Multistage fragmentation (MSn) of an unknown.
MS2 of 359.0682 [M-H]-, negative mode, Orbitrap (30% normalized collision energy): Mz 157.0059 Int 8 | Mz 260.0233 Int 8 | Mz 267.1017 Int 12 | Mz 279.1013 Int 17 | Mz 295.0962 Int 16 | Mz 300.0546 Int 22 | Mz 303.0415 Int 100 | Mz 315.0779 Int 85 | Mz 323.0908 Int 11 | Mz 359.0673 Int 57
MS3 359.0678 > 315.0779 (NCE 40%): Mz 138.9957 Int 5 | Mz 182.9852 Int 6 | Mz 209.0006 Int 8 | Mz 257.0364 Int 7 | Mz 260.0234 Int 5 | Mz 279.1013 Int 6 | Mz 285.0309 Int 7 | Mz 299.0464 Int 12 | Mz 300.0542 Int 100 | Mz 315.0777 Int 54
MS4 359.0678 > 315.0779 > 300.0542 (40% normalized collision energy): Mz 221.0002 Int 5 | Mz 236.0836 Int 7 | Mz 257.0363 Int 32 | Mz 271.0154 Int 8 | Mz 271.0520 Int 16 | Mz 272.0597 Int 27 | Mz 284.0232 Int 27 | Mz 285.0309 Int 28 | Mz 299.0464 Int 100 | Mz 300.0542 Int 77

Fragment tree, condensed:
C19H16ClO5- -(CO2)-> C18H16ClO3- -(CH3)-> C17H13ClO3-
FORMULA	C19H17ClO5
CLASS	Phenylpropanoids and polyketides > Depsides and depsidones
NP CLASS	Polyketides > Aromatic polyketides > Depsidones
SMILES	CC=C(C)c1cc(O)c(C)c2c1Oc1cc(O)c(Cl)c(C)c1C(=O)O2
NAME	2-Chlorounguinol
REPORTED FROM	Aspergillus unguis
